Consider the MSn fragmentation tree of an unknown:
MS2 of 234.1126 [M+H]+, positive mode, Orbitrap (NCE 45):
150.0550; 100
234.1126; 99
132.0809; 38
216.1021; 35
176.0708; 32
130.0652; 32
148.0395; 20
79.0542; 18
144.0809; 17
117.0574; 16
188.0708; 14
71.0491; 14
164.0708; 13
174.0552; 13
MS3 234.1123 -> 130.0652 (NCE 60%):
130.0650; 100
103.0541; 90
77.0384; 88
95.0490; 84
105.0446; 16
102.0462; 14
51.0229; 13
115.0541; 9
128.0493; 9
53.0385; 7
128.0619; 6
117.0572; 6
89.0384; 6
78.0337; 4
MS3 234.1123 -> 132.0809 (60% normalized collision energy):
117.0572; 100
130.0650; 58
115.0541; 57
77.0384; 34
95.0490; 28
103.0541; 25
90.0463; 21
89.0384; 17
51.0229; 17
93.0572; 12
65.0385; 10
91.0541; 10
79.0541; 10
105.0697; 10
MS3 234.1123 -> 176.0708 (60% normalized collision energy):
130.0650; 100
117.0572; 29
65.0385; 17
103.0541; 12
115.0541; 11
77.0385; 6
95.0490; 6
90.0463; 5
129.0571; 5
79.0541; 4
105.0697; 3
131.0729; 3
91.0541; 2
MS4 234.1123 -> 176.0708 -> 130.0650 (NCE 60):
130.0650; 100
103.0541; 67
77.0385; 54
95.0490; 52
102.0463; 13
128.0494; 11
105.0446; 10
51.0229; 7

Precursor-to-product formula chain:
C13H16NO3+ -(C4H8O3)-> C9H8N+
C13H16NO3+ -(C4H6O3)-> C9H10N+
C13H16NO3+ -(C3H6O)-> C10H10NO2+ -(CH2O2)-> C9H8N+
1. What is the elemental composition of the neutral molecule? C13H15NO3
2. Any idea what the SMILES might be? O=C(O)c1ccc(N2CC3CCC(C2)O3)cc1
